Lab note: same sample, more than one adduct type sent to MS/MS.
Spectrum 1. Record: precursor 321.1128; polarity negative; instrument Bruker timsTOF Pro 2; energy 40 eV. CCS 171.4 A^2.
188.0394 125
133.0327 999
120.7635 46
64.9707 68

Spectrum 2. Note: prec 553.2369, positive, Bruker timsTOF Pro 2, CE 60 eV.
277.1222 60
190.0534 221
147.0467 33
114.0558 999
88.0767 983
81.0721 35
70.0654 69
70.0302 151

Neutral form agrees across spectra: 276.1146 from 321.1128 as [M+HCOO]-; 276.1148 from 553.2369 as [2M+H]+.
Formula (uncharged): C11H20N2O4S
Assign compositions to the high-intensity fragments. from the [2M+H]+ precursor, 190.0534 C7H12NO3S+, 114.0558 C5H8NO2+, 88.0767 C4H10NO+, 70.0654 C4H8N+, 70.0302 C3H4NO+
2D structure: O=C(NCC1CCCCS1(=O)=O)N1CCOCC1
Identity: N-[(1,1-dioxo-1lambda6-thian-2-yl)methyl]morpholine-4-carboxamide
